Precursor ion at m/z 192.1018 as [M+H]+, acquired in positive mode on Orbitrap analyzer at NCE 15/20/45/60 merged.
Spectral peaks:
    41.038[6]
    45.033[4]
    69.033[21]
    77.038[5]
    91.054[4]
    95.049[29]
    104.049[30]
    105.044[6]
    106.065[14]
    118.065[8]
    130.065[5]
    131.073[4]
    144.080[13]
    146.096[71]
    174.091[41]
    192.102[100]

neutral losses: H2O (water) to 174.091; CH2O2 (formic acid (or H2O + CO)) to 146.096; C4H8O2 (C4H8O2) to 104.049
formula: C11H13NO2
smiles: O=C(O)C1CCN(c2ccccc2)C1
name: 1-Phenylpyrrolidine-3-carboxylic acid
